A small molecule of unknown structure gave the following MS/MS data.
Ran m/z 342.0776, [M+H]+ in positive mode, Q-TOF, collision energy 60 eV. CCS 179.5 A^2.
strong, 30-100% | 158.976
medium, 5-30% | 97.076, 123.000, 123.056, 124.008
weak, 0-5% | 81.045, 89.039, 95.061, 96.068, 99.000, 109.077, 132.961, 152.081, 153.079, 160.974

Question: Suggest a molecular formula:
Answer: C15H17Cl2N3O2
Question: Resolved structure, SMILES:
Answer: Cc1cc(C(=O)N(CCO)Cc2ccc(Cl)c(Cl)c2)n(C)n1
